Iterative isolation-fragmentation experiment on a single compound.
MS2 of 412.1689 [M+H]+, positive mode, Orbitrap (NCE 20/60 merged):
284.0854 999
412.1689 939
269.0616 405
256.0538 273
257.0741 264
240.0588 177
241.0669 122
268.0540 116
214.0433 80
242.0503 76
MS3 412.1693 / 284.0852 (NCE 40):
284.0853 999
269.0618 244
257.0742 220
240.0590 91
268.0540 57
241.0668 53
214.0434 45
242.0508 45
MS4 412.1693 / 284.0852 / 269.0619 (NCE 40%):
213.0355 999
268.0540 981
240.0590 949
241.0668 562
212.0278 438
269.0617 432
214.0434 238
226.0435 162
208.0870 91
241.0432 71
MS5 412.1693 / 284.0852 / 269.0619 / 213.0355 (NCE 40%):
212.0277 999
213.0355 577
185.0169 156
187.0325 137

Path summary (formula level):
C22H26N3O3S+, minus C7H12O2 gives C15H14N3OS+, minus CH3 gives C14H11N3OS+, minus C3H4O gives C11H7N3S+
{"formula": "C22H25N3O3S", "smiles": "COc1ccc(-c2csc3ncnc(N4CCOCC5(CCOCC5)C4)c23)cc1"}
